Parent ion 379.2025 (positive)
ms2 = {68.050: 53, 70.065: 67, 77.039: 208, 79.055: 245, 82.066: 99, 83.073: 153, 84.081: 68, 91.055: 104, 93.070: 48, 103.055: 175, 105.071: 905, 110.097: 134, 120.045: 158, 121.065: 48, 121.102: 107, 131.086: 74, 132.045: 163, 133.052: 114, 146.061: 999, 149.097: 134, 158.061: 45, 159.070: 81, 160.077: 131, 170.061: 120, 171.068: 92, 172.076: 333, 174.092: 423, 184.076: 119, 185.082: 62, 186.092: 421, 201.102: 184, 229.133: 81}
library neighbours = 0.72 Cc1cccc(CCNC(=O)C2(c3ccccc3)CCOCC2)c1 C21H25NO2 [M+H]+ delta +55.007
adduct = [M+H]+
formula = C23H26N2O3
rdbe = 12
smiles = Cc1cccc(OC(C)C(=O)N2CCCC(c3nc4ccccc4o3)C2)c1C
name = 1-[3-(1,3-benzoxazol-2-yl)piperidin-1-yl]-2-(2,3-dimethylphenoxy)propan-1-one
instrument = Bruker timsTOF Pro 2
collision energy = 60 eV
ccs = 186.1
